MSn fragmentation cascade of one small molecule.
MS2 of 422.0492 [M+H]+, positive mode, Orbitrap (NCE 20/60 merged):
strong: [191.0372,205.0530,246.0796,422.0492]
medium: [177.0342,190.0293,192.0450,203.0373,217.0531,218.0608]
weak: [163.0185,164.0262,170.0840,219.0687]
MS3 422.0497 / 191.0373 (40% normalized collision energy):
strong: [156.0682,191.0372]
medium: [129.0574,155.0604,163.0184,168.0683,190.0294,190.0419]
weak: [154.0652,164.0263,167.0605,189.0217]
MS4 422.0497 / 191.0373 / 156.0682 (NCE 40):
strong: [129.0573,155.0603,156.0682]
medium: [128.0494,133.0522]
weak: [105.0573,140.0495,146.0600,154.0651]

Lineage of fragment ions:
C19H18Cl2N3O2S+, minus C9H10ClNO2S gives C10H8ClN2+, minus Cl gives C10H8N2+
Q: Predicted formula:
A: C19H17Cl2N3O2S
Q: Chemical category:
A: Organoheterocyclic compounds > Diazinanes > Piperazines
Q: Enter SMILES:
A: O=S(=O)(c1ccc(Cl)cc1)N1CCN(c2ccnc3cc(Cl)ccc23)CC1
